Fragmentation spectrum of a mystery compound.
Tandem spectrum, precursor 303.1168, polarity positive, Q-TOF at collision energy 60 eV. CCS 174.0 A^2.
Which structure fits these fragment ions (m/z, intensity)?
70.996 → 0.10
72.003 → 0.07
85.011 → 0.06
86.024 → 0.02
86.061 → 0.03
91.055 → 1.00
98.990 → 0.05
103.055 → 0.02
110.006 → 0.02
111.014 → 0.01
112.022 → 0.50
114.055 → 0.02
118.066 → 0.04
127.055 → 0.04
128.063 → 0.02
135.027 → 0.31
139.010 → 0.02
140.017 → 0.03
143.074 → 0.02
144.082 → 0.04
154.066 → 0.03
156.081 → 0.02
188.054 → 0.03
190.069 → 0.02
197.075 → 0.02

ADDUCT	[M+H]+
FORMULA	C16H18N2O2S
SMILES	Cc1nc(Cc2ccccc2)sc1C(=O)N1CCC(O)C1
NAME	(3S)-1-(2-benzyl-4-methyl-1,3-thiazole-5-carbonyl)pyrrolidin-3-ol
